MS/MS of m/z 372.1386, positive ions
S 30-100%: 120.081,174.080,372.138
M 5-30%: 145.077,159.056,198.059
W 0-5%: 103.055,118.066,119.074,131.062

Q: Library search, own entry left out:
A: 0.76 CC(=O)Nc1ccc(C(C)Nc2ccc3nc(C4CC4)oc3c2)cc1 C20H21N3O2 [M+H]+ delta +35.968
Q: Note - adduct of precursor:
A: [M+H]+
Q: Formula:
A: C19H21N3O3S
Q: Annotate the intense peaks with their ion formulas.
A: 198.059 C9H12NO2S+, 174.080 C10H10N2O+, 159.056 C9H7N2O+, 145.077 C9H9N2+, 120.081 C8H10N+
Q: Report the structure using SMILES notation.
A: CC(Nc1ccc2nc(C3CC3)oc2c1)c1ccc(NS(C)(=O)=O)cc1
Q: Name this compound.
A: N-(4-{1-[(2-cyclopropyl-1,3-benzoxazol-6-yl)amino]ethyl}phenyl)methanesulfonamide
Q: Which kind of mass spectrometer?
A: Bruker timsTOF Pro 2
Q: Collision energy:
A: 20/40/60 eV combined
Q: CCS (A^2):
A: 252.1
